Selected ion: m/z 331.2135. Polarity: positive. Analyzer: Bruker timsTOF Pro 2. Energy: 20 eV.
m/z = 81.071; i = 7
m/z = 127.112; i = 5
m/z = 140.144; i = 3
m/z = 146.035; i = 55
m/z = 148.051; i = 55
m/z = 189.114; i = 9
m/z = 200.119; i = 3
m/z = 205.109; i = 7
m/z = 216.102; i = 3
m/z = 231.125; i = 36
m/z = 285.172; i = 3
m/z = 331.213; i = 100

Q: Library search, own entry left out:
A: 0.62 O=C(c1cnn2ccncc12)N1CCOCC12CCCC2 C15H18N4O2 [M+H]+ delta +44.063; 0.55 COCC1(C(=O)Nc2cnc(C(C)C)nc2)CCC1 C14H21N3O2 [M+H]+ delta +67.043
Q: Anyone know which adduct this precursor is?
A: [M+H]+
Q: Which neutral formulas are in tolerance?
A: C18H26N4O2 (+2.0 ppm), C17H31ClN2O2 (-3.6 ppm), C15H30ClF3N2 (+3.8 ppm), C17H30O6 (+6.0 ppm), C13H24F2N8 (-9.0 ppm); 19 CHNOPSFCl formulas within 10 ppm
Q: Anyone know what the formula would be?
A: C18H26N4O2
Q: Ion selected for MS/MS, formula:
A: C18H27N4O2+
Q: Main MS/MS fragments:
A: 285.172 C16H21N4O+, 231.125 C12H15N4O+, 205.109 C10H13N4O+, 189.114 C10H13N4+, 148.051 C7H6N3O+, 146.035 C7H4N3O+, 127.112 C8H15O+, 81.071 C6H9+
Q: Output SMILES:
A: CCCN(C(=O)c1cnn2ccncc12)C1CC(OCC)C1(C)C
